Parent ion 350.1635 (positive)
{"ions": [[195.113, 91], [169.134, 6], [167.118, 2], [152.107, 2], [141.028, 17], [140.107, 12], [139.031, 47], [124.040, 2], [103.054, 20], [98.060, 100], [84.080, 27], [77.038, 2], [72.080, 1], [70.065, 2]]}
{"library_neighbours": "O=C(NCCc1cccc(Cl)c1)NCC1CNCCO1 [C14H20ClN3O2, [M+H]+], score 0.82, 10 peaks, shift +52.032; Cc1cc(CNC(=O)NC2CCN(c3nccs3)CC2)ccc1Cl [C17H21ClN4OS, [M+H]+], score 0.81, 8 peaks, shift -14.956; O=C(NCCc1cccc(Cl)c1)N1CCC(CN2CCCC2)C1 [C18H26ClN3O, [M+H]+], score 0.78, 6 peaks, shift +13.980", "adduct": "[M+H]+", "formula": "C18H24ClN3O2", "diagnostic_ions": "77.038 = phenyl", "smiles": "c1cc(Cl)ccc1C(C)NC(=O)N1CCC(C(=O)N2CCCC2)C1", "name": "N-[(1R)-1-(4-chlorophenyl)ethyl]-3-(pyrrolidine-1-carbonyl)pyrrolidine-1-carboxamide", "instrument": "Bruker timsTOF Pro 2", "collision_energy": "40 eV", "ccs": "180.9"}
